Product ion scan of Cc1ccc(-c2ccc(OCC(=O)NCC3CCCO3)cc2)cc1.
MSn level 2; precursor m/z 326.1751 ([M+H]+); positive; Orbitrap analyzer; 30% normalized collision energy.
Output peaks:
| Ion m/z | abundance % | Ion |
| :-: | :-: | :-: |
| 67.054 | 28 | C5H7+ |
| 70.065 | 22 | C4H8N+ |
| 85.065 | 89 | C5H9O+ |
| 102.091 | 30 | C5H12NO+ |
| 114.091 | 24 | C6H12NO+ |
| 184.088 | 22 | C13H12O+ |
| 197.096 | 100 | C14H13O+ |
| 308.164 | 21 | C20H22NO2+ |
